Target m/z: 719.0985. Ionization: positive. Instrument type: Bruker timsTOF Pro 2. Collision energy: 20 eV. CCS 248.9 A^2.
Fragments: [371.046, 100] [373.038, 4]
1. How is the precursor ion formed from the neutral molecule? [2M+Na]+
2. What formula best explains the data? C14H12F4N2O2S
